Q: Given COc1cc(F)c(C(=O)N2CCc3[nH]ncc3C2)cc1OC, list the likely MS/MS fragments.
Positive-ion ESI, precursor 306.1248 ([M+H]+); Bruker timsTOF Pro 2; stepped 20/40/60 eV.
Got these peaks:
(77.0387 5) / (84.0371 4) / (112.0320 6) / (139.0195 6) / (140.0271 10) / (155.0508 5) / (183.0459 100) / (306.1248 8)
Ion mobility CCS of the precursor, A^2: 170.0
